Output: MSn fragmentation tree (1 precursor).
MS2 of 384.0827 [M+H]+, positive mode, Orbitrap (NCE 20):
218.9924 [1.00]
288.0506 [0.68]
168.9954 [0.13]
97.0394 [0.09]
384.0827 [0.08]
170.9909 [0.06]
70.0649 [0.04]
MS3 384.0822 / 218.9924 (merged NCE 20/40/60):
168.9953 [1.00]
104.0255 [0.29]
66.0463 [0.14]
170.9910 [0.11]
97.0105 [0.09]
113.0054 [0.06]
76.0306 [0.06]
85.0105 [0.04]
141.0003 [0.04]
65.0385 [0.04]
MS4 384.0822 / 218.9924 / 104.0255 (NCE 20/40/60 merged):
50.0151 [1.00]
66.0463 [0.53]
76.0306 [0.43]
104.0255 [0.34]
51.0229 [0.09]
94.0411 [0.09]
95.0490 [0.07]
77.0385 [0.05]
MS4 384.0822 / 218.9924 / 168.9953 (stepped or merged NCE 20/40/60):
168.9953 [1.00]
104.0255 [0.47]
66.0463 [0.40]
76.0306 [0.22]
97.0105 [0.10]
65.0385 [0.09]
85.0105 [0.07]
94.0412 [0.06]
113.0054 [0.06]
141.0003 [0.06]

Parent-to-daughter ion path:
C16H16F2N3O4S+, minus C8H11N3O gives C8H5F2O3S+, minus CHF2O2S gives C7H4O+
C16H16F2N3O4S+, minus C8H11N3O gives C8H5F2O3S+, minus CF2 gives C7H5O3S+
formula	C16H15F2N3O4S
smiles	O=C(c1ccccc1S(=O)(=O)C(F)F)N1CCC(Oc2cccnn2)C1
